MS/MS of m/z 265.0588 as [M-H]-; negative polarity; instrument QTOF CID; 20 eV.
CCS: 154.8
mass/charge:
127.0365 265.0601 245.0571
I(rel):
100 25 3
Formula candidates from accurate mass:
C13H9F3N2O (-2.3 ppm), C8H15FN4OS2 (-4.0 ppm), C8H12F2N4O2S (+4.4 ppm), C15H13ClF2 (-4.9 ppm), C10H10F4N2O2 (-6.6 ppm); 33 CHNOPSFCl formulas within 10 ppm
Elemental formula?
C13H9F3N2O
What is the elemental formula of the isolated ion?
C13H8F3N2O-
Groups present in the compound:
amide; benzene ring; pyridine; aryl fluoride
Can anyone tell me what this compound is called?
2-(2,5-difluorophenyl)-N-(3-fluoropyridin-4-yl)acetamide
Translate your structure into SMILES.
c1cc(F)cc(CC(=O)Nc2ccncc2F)c1F
